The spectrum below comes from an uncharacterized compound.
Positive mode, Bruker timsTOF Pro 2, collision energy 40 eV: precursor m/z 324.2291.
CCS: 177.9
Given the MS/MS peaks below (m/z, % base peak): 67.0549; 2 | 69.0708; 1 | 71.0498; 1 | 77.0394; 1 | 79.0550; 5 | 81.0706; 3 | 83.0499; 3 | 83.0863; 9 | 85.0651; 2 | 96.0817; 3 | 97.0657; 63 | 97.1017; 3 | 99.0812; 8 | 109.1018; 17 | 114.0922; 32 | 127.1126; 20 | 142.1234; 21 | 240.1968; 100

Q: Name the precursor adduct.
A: [M+H]+
Q: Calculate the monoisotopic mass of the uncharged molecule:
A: 323.2209
Q: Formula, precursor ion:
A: C17H30N3O3+
Q: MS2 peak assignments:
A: 240.1968 C14H26NO2+; 142.1234 C8H16NO+; 127.1126 C8H15O+; 114.0922 C6H12NO+; 109.1018 C8H13+; 99.0812 C6H11O+; 97.0657 C6H9O+; 83.0863 C6H11+
Q: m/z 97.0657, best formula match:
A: C6H9O+
Q: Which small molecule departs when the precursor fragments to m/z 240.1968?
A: C3H4N2O
Q: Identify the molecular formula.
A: C17H29N3O3
Q: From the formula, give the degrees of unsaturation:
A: 5
Q: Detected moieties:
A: secondary amine
Q: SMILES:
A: Cc1noc(C(NC(C)CC2CCOCC2)C2CCOCC2)n1
